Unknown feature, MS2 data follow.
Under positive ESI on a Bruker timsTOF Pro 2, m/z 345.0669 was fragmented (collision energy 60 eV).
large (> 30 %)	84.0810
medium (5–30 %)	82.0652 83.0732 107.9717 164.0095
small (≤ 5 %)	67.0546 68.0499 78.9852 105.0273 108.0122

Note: [M+H]+ assumed; M = 345.0669 - 1.0073 = 344.0596 Da.
Accurate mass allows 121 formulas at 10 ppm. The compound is C10H15F3N4O2S2 (+2.2 ppm, 4 rings plus double bonds).
Interpreting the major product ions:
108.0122 C2H6NO2S+, loss of C8H10F3N3S
84.0810 C5H10N+, loss of C5H6F3N3O2S2; tetrahydropyridinium (piperidine type)
83.0732 C5H9N+, loss of C5H7F3N3O2S2
82.0652 C5H8N+, loss of C5H8F3N3O2S2
78.9852 CH3O2S+, loss of C9H13F3N4S
Product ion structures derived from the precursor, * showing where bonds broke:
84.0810 *C1CCN(*)CC1
83.0732 *C1CCN(*)CC1
82.0652 *C1CCN(*)CC1
78.9852 *S(C)(=O)=O
Compound: 1-methanesulfonyl-N-methyl-N-[3-(trifluoromethyl)-1,2,4-thiadiazol-5-yl]piperidin-4-amine. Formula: C10H15F3N4O2S2. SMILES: CN(c1nc(C(F)(F)F)ns1)C1CCN(S(C)(=O)=O)CC1.
